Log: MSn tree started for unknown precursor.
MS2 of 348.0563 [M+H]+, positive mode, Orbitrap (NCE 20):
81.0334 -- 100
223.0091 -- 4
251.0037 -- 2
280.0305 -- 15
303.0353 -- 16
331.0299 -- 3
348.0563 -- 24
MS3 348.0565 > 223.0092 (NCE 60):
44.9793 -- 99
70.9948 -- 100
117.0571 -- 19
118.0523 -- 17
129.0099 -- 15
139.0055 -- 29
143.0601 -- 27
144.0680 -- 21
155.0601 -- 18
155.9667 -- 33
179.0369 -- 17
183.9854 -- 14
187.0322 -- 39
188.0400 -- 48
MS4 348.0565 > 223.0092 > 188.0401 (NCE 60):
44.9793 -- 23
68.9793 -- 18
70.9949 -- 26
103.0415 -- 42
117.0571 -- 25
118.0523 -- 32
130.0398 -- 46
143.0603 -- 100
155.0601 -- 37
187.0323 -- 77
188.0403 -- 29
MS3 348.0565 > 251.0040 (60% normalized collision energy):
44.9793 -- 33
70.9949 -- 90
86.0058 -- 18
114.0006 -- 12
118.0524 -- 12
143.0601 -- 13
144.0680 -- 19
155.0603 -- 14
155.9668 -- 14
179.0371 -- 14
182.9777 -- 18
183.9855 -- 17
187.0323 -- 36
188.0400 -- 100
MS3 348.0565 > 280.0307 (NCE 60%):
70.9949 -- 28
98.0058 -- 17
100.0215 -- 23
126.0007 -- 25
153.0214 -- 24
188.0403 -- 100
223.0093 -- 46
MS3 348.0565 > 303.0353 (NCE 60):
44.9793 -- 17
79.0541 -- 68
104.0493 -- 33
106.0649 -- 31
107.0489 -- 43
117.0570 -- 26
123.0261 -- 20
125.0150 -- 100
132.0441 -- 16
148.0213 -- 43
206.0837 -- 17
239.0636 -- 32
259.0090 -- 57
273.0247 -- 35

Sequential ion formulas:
C16H15ClN3O2S+ -(C6H7NO2)-> C10H8ClN2S+ -(Cl)-> C10H8N2S+
C16H15ClN3O2S+ -(C5H7NO)-> C11H8ClN2OS+
C16H15ClN3O2S+ -(C4H4O)-> C12H11ClN3OS+
C16H15ClN3O2S+ -(CH3NO)-> C15H12ClN2OS+
{"formula": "C16H14ClN3O2S", "smiles": "O=C(Cc1csc(Nc2cccc(Cl)c2)n1)NCc1ccco1"}
